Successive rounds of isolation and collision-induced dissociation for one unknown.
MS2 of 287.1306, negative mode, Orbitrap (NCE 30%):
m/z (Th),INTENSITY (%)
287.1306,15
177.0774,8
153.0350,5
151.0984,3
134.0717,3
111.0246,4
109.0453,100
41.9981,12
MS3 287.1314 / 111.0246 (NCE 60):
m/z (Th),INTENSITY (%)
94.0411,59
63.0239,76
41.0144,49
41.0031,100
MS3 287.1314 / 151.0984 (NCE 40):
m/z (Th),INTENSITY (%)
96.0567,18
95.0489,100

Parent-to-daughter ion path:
C15H16FN4O-, minus C8H5FO gives C7H11N4-
Q: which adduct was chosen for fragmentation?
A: [M-H]-
Q: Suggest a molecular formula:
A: C15H17FN4O
Q: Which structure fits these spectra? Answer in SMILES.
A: Fc1ccc(CC(=O)NC2CCc3nc(C)nn3C2)cc1
